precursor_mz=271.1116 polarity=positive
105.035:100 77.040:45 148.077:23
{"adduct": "[M+H]+", "formula": "C12H18N2O3S", "smiles": "CC(C)S(=O)(=O)NCCNC(=O)c1ccccc1", "instrument": "Bruker timsTOF Pro 2", "collision_energy": "40 eV", "ccs": "159.6"}
